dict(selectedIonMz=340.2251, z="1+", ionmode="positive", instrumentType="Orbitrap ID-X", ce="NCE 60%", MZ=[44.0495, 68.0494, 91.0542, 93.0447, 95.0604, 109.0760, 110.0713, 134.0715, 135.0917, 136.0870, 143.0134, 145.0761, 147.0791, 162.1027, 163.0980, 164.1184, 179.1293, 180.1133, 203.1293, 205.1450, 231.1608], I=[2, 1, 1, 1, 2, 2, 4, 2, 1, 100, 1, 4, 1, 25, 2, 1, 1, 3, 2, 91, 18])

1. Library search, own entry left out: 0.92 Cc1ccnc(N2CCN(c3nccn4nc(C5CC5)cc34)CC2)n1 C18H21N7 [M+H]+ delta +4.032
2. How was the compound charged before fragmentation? [M+H]+
3. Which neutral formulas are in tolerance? C20H28F3N (+1.3 ppm), C18H25N7 (+2.0 ppm), C12H27F2N7O2 (-4.7 ppm); 13 CHNOPSFCl formulas within 5 ppm
4. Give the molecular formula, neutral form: C18H25N7
5. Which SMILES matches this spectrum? Cc1ccc(N2CCN(c3nc(C)cc(N4CCCC4)n3)CC2)nn1
